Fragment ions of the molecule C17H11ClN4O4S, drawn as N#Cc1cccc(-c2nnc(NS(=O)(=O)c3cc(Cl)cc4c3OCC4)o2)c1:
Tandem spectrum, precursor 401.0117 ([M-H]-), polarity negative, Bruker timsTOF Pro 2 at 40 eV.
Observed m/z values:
114.034 [92], 153.011 [650] (C8H6ClO-), 184.039 [227], 216.973 [177] (C8H6ClO3S-), 256.980 [1000]
